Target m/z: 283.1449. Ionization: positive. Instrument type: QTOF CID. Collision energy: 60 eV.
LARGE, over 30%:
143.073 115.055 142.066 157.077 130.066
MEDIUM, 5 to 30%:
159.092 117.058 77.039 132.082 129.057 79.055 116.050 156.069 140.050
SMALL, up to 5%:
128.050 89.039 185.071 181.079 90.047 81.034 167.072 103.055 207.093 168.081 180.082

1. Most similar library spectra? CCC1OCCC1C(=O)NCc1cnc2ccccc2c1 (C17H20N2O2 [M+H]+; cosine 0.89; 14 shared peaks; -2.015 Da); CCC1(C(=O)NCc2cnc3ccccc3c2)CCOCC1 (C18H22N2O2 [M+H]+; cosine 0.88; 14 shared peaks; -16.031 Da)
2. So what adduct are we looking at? [M+H]+
3. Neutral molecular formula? C17H18N2O2
4. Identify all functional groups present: amide, benzene ring, pyridine
5. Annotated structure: O=C(NCc1cnc2ccccc2c1)C1CC2CCC1O2
6. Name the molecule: N-[(quinolin-3-yl)methyl]-7-oxabicyclo[2.2.1]heptane-2-carboxamide
